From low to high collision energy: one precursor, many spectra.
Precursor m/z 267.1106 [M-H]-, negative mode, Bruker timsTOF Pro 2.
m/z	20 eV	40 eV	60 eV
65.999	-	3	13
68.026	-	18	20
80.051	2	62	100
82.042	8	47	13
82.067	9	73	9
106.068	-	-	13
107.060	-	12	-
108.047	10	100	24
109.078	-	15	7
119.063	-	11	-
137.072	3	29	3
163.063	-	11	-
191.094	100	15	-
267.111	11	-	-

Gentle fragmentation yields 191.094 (C9H11N4O-) as the main ion, while stronger fragmentation makes 80.051 (C5H6N-) the main ion.
What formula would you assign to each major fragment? 191.094 C9H11N4O-; 163.063 C7H7N4O-; 108.047 C6H6NO-; 82.067 C5H8N-; 82.042 C3H4N3-; 80.051 C5H6N-; 68.026 C2H2N3-
What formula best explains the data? C11H16N4O4
Annotated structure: COCC1(C(=O)O)CCCN1C(=O)c1cnnn1C
